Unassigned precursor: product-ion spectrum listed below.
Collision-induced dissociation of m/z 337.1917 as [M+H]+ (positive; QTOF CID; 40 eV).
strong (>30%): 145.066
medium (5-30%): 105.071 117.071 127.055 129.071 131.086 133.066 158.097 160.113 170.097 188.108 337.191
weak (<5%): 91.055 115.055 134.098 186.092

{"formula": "C21H24N2O2", "smiles": "CN1CC(C(=O)NC2COc3ccccc3C2)C(c2ccccc2)C1"}
